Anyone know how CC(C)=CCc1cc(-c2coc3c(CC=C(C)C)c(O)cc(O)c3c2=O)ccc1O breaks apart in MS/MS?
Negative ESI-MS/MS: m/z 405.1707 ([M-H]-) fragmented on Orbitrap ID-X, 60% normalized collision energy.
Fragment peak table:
s, 30-100%: [361.1062,349.1060 [C21H17O5-],321.1116 [C20H17O4-],307.0596]
m, 5-30%: [405.1685 [C25H25O5-],389.1378 [C24H21O5-],350.1139 [C21H18O5-],322.1192 [C20H18O4-],305.1168 [C20H17O3-],305.0440,295.0598 [C17H11O5-],294.0520 [C17H10O5-],293.0442 [C17H9O5-],279.0647 [C17H11O4-],267.0651 [C16H11O4-],265.0496 [C16H9O4-],263.0701 [C17H11O3-],251.0703 [C16H11O3-],201.0914 [C13H13O2-],145.0293 [C9H5O2-]]
